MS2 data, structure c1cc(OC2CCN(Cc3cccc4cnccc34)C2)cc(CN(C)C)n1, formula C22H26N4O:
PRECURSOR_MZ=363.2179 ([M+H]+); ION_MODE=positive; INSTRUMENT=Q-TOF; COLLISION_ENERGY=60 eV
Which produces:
| m/z | rel_int | Annotation |
| ---: | ---: | ---: |
| 115.0546 | 24 |  |
| 116.0493 | 3 | C8H6N+ |
| 141.0577 | 8 | C10H7N+ |
| 142.0655 | 100 | C10H8N+ |
| 180.0815 | 2 | C13H10N+ |
Ion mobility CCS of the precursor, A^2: 178.4
